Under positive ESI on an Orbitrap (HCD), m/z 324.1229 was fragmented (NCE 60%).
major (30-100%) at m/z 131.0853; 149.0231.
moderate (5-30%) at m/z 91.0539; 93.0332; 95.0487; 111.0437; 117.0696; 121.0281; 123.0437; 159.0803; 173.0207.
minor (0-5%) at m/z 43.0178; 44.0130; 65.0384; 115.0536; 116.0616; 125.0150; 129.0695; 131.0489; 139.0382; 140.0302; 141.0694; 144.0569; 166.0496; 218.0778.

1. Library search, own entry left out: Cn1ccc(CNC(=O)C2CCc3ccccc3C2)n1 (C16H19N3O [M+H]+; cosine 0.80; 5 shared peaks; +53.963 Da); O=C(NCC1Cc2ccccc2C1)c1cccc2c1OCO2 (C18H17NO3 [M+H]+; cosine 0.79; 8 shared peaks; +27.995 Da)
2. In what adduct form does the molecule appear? [M+H]+
3. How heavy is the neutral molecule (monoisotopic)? 323.1158
4. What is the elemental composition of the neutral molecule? C19H17NO4
5. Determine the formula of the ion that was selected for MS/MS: C19H18NO4+
6. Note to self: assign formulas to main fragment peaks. 159.0803 C11H11O+; 149.0231 C8H5O3+; 131.0853 C10H11+; 123.0437 C7H7O2+; 121.0281 C7H5O2+; 117.0696 C9H9+; 93.0332 C6H5O+; 91.0539 C7H7+
7. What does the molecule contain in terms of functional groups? amide, benzene ring, furan
8. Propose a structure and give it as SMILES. c12ccccc1cc(CC(C)NC(=O)c1ccc3c(c1)OCO3)o2
